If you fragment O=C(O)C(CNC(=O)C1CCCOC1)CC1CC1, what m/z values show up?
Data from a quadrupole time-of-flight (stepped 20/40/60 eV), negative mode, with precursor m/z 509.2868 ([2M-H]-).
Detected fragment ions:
Masse 254.139 Int. 100
Masse 128.072 Int. 28
Masse 142.088 Int. 8
Masse 98.061 Int. 3
Ion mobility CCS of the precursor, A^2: 225.6
